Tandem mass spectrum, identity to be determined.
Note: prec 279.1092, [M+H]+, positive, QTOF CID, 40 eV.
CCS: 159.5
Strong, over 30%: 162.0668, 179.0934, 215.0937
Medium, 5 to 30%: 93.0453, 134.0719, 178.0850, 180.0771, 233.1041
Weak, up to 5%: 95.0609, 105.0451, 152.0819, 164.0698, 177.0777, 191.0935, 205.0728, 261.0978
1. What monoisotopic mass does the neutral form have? 278.1015
2. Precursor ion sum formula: C12H15N4O4+
3. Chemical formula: C12H14N4O4
4. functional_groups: carboxylic acid; amide; pyridine; imidazole
5. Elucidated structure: Cn1c(=O)n(C)c2nc(NC(=O)CCC(=O)O)ccc21
